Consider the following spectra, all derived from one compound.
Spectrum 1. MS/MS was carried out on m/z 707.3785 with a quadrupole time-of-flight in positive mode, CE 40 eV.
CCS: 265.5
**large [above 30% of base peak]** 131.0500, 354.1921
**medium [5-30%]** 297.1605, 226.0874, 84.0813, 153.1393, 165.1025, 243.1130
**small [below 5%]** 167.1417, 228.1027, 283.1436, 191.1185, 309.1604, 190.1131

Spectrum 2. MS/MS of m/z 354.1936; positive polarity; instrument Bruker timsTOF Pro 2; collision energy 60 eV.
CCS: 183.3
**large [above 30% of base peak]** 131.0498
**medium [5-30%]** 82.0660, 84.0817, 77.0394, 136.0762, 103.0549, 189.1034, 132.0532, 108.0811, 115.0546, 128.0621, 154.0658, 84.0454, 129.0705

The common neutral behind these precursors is 353.1856 from 707.3785 as [2M+H]+, 353.1863 from 354.1936 as [M+H]+.
Assigned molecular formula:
C19H23N5O2
Fragment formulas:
from the [M+H]+ precursor, 131.0498 C9H7O+, 103.0549 C8H7+, 84.0817 C5H10N+, 82.0660 C5H8N+, 77.0394 C6H5+
What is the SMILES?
Cc1c(C(=O)N(C)Cc2cc3ccccc3o2)nnn1C1CCNCC1
